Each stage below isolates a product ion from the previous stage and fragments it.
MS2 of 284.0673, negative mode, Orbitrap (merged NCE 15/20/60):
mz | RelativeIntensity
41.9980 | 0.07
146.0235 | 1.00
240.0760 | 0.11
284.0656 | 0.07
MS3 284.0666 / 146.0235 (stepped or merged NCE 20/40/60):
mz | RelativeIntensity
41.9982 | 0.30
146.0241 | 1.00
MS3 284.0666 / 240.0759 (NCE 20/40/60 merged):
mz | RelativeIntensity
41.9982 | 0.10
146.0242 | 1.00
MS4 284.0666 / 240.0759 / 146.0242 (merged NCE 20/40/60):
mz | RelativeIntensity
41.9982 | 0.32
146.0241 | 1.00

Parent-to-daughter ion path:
C14H10N3O4-, minus CO2 gives C13H10N3O2-, minus C5H6N2 gives C8H4NO2-
1. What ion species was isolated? [M-H]-
2. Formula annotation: C14H11N3O4
3. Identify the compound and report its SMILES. O=C(O)C(Cc1cnc[nH]1)N1C(=O)c2ccccc2C1=O
4. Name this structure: phathalic-anhydride L-histidine
